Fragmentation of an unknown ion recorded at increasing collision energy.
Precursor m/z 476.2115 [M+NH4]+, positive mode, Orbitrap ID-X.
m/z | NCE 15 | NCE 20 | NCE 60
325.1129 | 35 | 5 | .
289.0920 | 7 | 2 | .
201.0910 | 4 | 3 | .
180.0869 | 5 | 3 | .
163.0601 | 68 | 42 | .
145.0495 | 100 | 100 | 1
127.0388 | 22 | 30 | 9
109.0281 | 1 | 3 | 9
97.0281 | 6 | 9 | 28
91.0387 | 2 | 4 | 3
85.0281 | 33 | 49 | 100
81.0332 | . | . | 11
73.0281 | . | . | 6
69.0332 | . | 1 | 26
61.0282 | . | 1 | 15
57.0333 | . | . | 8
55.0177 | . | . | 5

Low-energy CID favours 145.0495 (C6H9O4+), whereas high-energy CID favours 85.0281 (C4H5O2+).
Annotate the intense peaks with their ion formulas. 325.1129 C12H21O10+; 163.0601 C6H11O5+; 145.0495 C6H9O4+; 127.0388 C6H7O3+; 97.0281 C5H5O2+; 85.0281 C4H5O2+; 81.0332 C5H5O+; 69.0332 C4H5O+. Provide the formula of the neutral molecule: C21H30O11. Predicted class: Organooxygen compounds / Carbohydrates and carbohydrate conjugates. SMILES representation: C=CCc1ccc(OC2OC(COC3OC(CO)C(O)C(O)C3O)C(O)C(O)C2O)cc1.
